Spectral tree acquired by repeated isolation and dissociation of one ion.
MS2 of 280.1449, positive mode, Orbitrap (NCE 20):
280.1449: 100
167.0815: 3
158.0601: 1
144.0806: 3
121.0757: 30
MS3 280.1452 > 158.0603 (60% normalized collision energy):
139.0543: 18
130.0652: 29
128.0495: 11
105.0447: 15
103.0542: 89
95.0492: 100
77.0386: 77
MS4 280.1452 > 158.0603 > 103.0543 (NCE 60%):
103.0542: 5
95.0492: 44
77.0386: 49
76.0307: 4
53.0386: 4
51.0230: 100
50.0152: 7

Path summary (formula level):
C17H18N3O+ -(C7H10N2)-> C10H8NO+ -(C2HNO)-> C8H7+
Ion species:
[M+H]+
Which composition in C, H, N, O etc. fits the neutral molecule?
C17H17N3O
Compound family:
N-alkylindoles
Suggested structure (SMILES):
Cn1cc(C(=O)C2CCc3nc[nH]c3C2)c2ccccc21
What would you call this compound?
Ramosetron
